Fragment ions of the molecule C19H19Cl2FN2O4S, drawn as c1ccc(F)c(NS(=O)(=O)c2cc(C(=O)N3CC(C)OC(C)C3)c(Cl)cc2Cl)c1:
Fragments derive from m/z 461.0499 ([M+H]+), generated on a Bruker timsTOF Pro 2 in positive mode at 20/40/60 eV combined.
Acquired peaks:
111.0483 (328), 171.9484 (910), 255.9729 (491), 345.9503 (974), 461.0506 (999)
